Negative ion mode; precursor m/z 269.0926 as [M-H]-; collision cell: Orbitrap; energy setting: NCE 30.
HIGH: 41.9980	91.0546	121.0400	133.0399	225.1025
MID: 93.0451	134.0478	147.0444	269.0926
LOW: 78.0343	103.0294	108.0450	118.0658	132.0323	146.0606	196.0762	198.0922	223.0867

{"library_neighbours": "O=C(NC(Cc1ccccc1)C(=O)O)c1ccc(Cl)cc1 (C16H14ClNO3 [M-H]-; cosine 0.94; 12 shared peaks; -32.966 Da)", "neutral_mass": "270.1004", "candidate_formulas": "C15H14N2O3 (-2.1 ppm), C10H14F4N2O2 (+2.7 ppm), C15H17ClF2 (+4.4 ppm); 13 CHNOPSFCl formulas within 5 ppm", "formula": "C15H14N2O3", "neutral_losses": "CO2 (carbon dioxide) to 225.1025", "name": "3-phenyl-2-[(pyridin-3-yl)formamido]propanoic acid", "smiles": "O=C(NC(Cc1ccccc1)C(=O)O)c1cccnc1"}
